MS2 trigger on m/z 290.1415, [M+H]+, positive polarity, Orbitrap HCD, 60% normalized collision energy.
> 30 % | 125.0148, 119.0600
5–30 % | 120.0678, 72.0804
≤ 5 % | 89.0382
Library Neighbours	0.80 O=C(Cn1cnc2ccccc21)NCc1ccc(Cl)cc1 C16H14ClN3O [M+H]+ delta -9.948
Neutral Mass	289.1346
Candidate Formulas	C6H18ClF2N9 (+0.2 ppm), C16H20ClN3 (-1.2 ppm), C10H21F2NO6 (+1.8 ppm), C12H21FN3O2P (-4.6 ppm); 8 CHNOPSFCl formulas within 5 ppm
Formula	C16H20ClN3
Diagnostic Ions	125.0148 = chlorobenzyl
Class	Benzylamines
Groups	tertiary amine, benzene ring, pyridine, aryl chloride
Smiles	CN(C)CCN(Cc1ccc(Cl)cc1)c1ccccn1
Name	Chloropyramine
